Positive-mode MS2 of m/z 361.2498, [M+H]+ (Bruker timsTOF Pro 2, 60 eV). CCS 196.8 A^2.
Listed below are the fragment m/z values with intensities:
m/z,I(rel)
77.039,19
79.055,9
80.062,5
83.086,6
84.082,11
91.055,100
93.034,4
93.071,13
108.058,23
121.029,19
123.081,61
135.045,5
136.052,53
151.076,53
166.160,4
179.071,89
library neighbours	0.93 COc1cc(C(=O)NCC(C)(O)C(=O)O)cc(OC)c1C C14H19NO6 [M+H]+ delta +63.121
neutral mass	360.2413
candidate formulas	C21H32N2O3 (+3.4 ppm), C19H34F2N2S (+4.0 ppm), C16H33ClN6O (+5.8 ppm), C14H29FN8O2 (+7.7 ppm); 20 CHNOPSFCl formulas within 10 ppm
formula	C21H32N2O3
fragments	179.071 C10H11O3+, 123.081 C8H11O+, 91.055 C7H7+
rdbe	7
groups	amide; methoxy; tertiary amine; benzene ring; piperidine
smiles	COc1cc(C(=O)NC2CCN(C3CCCCC3)CC2)cc(OC)c1C
